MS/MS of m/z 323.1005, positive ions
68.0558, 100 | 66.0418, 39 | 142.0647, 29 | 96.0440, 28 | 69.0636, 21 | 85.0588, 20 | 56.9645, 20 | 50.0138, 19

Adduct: [M+Na]+
Candidate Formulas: C16H16N2O4 (+0.9 ppm), C9H16N8O2S (-1.4 ppm), C10H17N6O3P (+4.3 ppm), C14H21O5P (-4.6 ppm); 20 CHNOPSFCl formulas within 5 ppm
Formula: C16H16N2O4
Smiles: COc1ccc(C=NOC(=O)Nc2ccccc2OC)cc1
Instrument: Orbitrap ID-X
Collision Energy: NCE 60%
